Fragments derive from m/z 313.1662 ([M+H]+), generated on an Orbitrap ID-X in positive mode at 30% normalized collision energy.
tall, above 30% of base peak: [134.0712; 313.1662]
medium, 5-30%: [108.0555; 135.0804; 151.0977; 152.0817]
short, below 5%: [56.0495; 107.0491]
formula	C17H20N4O2
smiles	CCOc1ccc(CC(=O)NC2CN(c3cnccn3)C2)cc1
